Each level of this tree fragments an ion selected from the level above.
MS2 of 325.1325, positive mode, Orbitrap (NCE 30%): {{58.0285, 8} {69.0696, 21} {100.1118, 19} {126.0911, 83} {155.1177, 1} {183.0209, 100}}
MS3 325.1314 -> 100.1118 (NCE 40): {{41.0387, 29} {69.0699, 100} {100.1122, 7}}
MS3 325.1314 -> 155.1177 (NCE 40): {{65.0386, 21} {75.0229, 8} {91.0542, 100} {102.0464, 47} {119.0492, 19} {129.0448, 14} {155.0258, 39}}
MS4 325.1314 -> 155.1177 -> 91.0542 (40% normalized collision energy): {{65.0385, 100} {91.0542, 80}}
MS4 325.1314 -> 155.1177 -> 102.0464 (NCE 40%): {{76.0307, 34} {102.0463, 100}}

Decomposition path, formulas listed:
C16H22ClN2O3+ -(C10H8ClNO3)-> C6H14N+
C16H22ClN2O3+ -(C8H7ClO2)-> C8H15N2O+ -(CH8N2O)-> C7H7+
C16H22ClN2O3+ -(C8H7ClO2)-> C8H15N2O+ -(H9N2O)-> C8H6+
Question: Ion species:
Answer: [M+H]+
Question: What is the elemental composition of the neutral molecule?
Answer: C16H21ClN2O3
Question: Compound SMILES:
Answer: CN(C(=O)NCc1cc(Cl)c2c(c1)OCCO2)C1CCCC1
Question: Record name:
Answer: 1-[(8-chloro-2,3-dihydro-1,4-benzodioxin-6-yl)methyl]-3-cyclopentyl-3-methylurea
